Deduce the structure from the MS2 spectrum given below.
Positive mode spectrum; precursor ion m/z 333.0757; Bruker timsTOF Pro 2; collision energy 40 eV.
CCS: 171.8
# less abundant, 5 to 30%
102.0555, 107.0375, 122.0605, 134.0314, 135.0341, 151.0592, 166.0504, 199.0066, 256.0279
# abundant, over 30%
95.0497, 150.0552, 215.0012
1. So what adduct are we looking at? [M+H]+
2. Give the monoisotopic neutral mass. 332.0678
3. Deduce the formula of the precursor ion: C12H17N2O7S+
4. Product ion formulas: 199.0066 C8H7O4S+; 150.0552 C8H8NO2+; 122.0605 C7H8NO+
5. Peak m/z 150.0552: C8H8NO2+
6. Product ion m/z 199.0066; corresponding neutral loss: C4H10N2O3
7. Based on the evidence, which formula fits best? C12H16N2O7S
8. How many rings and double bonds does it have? 6
9. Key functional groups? ester; amide; alcohol; methoxy; sulfonamide; benzene ring
10. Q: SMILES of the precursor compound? O(C)C(=O)C(CO)NS(=O)(=O)c1ccc(OC)c(C(N)=O)c1
